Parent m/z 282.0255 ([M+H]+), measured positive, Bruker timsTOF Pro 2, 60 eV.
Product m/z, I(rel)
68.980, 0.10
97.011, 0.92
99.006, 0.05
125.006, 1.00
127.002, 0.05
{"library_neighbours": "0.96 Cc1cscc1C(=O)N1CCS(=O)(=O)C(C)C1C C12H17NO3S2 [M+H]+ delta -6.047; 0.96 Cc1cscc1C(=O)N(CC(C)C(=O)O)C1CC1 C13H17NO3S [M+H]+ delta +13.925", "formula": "C12H11NO3S2", "fragments": "125.006 C6H5OS+; 97.011 C5H5S+", "rdbe": "8", "smiles": "COC(=O)c1csc(NC(=O)c2cscc2C)c1", "name": "methyl 5-(4-methylthiophene-3-amido)thiophene-3-carboxylate"}
